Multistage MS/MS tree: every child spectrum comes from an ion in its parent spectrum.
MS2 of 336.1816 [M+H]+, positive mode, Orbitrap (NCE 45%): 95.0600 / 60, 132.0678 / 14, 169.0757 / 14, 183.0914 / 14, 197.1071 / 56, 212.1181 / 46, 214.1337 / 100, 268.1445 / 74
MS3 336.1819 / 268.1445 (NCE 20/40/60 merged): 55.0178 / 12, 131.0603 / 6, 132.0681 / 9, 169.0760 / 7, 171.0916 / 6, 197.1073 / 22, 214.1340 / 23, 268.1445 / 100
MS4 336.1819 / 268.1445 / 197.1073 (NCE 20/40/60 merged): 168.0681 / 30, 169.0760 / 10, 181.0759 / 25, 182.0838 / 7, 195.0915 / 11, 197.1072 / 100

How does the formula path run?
C19H22N5O+, minus C3H4N2 gives C16H18N3O+, minus C3H5NO gives C13H13N2+
- What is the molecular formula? C19H21N5O
- Can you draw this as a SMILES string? O=C(C(C)n1cccn1)N1CCC(c2ccc3cccnc3n2)CC1
- Title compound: 1-[4-(1,8-naphthyridin-2-yl)piperidin-1-yl]-2-(1H-pyrazol-1-yl)propan-1-one
